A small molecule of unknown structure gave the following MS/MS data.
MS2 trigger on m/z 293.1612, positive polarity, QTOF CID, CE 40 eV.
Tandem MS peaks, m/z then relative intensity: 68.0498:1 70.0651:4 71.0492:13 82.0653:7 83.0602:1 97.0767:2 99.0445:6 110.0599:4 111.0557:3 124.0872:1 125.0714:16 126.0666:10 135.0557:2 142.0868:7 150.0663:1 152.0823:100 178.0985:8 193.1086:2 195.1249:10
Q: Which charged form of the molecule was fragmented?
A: [M+H]+
Q: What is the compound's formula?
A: C14H20N4O3
Q: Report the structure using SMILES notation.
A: O=C(C1CC1OC)N1CCN(c2nccn(C)c2=O)CC1
